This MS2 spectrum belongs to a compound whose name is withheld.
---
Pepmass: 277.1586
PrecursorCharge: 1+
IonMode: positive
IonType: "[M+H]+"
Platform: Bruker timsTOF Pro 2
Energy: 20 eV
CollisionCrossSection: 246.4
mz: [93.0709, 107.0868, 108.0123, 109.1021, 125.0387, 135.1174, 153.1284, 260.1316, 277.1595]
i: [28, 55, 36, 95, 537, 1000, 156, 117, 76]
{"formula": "C12H24N2O3S", "smiles": "CC(CC(=O)NCCS(N)(=O)=O)C1CCCCC1"}
